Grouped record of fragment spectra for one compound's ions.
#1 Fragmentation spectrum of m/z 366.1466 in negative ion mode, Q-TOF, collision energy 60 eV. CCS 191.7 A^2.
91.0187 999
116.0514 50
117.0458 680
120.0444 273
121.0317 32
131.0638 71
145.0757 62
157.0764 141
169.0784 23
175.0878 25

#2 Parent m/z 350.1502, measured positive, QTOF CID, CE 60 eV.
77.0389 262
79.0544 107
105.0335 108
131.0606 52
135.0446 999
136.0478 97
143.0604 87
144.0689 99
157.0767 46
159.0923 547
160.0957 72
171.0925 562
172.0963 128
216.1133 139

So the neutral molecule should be 367.1539 from 366.1466 as [M-H]-; 367.1535 from 350.1502 as [M+H-H2O]+.
Question: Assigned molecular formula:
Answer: C20H21N3O4
Question: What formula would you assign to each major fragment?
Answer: from the [M+H-H2O]+ precursor, 216.1133 C12H14N3O+, 171.0925 C11H11N2+, 159.0923 C10H11N2+, 135.0446 C8H7O2+, 77.0389 C6H5+
Question: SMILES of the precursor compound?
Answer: O=C(CNc1ccccc1N1CCCC1=O)NCc1ccc2c(c1)OCO2
Question: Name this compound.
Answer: N-[(1,3-dioxaindan-5-yl)methyl]-2-{[2-(2-oxopyrrolidin-1-yl)phenyl]amino}acetamide
